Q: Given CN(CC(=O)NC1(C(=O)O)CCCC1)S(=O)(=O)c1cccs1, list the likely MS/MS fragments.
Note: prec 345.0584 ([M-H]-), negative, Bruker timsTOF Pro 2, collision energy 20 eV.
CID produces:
ABUNDANT, >30%	146.958 [C4H3O2S2-]	345.058 [C13H17N2O5S2-]
LESS ABUNDANT, 5-30%	82.996 [C4H3S-]	197.093 [C9H13N2O3-]
